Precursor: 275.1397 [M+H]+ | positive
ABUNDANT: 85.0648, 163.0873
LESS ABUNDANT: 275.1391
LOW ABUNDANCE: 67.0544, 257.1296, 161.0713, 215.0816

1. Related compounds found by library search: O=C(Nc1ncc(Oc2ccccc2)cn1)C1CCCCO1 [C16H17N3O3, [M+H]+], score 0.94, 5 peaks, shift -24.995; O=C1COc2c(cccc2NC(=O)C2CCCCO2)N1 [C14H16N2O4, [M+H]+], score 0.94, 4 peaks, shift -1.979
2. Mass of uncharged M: 274.1317
3. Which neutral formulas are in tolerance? C10H21F3N2OS (-0.9 ppm), C7H20ClFN6O2 (+1.4 ppm), C12H19FN2O4 (-1.7 ppm), C15H18N2O3 (+2.5 ppm); 19 CHNOPSFCl formulas within 10 ppm
4. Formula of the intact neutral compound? C15H18N2O3
5. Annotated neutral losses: H2O (water) to 257.1296
6. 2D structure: CC1CCC(C(=O)N2CC(=O)N(C)c3ccccc32)O1
7. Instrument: Bruker timsTOF Pro 2
8. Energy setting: 20 eV
9. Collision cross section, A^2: 159.0
